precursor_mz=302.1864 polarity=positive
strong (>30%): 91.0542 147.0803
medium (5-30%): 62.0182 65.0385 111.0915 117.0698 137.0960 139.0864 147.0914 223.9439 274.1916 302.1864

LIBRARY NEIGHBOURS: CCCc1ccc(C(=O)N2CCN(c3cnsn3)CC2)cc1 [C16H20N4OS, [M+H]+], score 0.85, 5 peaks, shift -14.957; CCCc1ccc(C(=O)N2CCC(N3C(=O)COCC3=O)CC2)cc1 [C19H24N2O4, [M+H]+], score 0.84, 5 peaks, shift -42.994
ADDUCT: [M+H]+
FORMULA: C17H23N3O2
NEUTRAL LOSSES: CO (carbon monoxide) to 274.1916
DIAGNOSTIC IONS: 91.0542 = benzyl/tropylium
RDBE: 8
GROUPS: amide; lactam; tertiary amine; benzene ring; piperazine
SMILES: CCCc1ccc(C(=O)N2CC(N3CCNC(=O)C3)C2)cc1
INSTRUMENT: Orbitrap ID-X, MSn scans merged into one pseudo-MS2
COLLISION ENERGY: stepped or merged NCE 20/30/40/60
